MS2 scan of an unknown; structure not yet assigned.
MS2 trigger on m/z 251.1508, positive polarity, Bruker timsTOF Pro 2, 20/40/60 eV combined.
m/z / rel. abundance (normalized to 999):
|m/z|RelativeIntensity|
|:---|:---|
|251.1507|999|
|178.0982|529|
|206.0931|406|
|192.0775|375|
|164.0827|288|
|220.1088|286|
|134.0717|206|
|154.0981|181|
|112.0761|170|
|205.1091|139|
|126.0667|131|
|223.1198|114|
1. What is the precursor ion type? [M+H]+
2. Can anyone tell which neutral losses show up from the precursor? CH5N (methylamine) to 220.1088
3. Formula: C12H18N4O2
4. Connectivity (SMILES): CCOc1cncc(NC2CCC(=O)N(C)C2)n1
